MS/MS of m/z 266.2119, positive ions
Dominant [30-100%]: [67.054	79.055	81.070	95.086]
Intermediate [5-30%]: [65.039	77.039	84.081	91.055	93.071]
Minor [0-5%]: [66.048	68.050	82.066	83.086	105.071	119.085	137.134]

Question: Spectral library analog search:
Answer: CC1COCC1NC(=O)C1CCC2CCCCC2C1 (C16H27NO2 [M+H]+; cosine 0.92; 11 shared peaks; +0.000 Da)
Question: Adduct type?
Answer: [M+H]+
Question: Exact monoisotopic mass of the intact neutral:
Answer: 265.2042
Question: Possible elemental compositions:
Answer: C9H27N7S (-0.9 ppm), C16H27NO2 (+1.7 ppm), C13H28FNO3 (-2.6 ppm), C11H28ClN5 (+4.9 ppm), C9H24FN7O (+7.5 ppm)
Question: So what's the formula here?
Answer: C16H27NO2
Question: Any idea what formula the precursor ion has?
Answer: C16H28NO2+
Question: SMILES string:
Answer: CC1CN(C(=O)C2CCC3CCCCC3C2)CC1O
Question: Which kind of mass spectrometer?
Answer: Bruker timsTOF Pro 2
Question: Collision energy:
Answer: 60 eV
Question: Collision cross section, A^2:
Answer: 168.8
